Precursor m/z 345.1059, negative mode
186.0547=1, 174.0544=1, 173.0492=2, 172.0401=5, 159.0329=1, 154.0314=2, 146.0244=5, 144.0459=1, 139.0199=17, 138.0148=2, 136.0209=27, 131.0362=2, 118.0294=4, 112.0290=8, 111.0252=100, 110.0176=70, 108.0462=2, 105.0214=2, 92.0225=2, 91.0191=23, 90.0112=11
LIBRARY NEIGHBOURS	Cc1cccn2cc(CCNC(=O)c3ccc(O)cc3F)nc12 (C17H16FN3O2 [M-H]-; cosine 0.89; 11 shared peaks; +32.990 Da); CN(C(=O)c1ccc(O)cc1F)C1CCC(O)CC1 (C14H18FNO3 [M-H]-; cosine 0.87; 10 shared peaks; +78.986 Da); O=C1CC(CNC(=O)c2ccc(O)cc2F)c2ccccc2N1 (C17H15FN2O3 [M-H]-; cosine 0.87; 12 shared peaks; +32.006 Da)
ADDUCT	[M-H]-
FORMULA	C18H16F2N2O3
FRAGMENTS	139.0199 C7H4FO2-, 136.0209 C7H3FNO-, 111.0252 C6H4FO-, 110.0176 C6H3FO-, 91.0191 C6H3O-
GROUPS	amide, lactam, phenol, benzene ring, aryl fluoride
SMILES	O=C(NC1CCCN(c2ccccc2F)C1=O)c1ccc(O)cc1F
INSTRUMENT	Bruker timsTOF Pro 2
COLLISION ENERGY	60 eV
CCS	186.0
